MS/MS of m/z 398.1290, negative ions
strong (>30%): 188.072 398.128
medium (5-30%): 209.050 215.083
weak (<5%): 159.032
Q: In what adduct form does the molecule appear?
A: [M-H]-
Q: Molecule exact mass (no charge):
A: 399.1365
Q: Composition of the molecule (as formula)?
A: C19H21N5O3S
Q: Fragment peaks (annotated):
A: 215.083 C12H11N2O2-
Q: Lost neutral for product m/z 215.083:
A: C7H9N3OS
Q: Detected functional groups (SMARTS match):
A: amide, benzene ring
Q: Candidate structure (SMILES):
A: CCOc1ccc(-n2ccc(=O)c(C(=O)Nc3nnc(CC(C)C)s3)n2)cc1
Q: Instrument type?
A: Bruker timsTOF Pro 2
Q: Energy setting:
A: 20 eV
Q: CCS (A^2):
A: 215.3
